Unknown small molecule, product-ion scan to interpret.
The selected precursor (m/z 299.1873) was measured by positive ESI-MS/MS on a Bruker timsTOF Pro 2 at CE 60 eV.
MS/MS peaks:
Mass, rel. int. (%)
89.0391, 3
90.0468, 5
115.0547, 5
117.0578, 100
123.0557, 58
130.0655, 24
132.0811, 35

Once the [M+H]+ adduct is accounted for, M = 299.1873 - 1.0073 = 298.1800 Da.
We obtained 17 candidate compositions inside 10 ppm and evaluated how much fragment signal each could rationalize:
C14H23FN4O2 -1.6 ppm, 87%
C17H22N4O +2.2 ppm, 100%
C15H27N2O2P -3.3 ppm, 87%
C14H26N4OS -9.1 ppm, 87%
Result: C17H22N4O explains the most MS/MS signal at +2.2 ppm, RDBE 9.
Interpretation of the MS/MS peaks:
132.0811 C9H10N+, loss of C8H13N3O
130.0655 C9H8N+, loss of C8H15N3O
123.0557 C6H7N2O+, loss of C11H16N2
117.0578 C8H7N+, loss of C9H16N3O
115.0547 C9H7+, loss of C8H16N4O
90.0468 C7H6+, loss of C10H17N4O
Spectrum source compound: CCN(C(=O)c1nn(C)cc1C)C1CCCc2cccnc21, C17H22N4O.
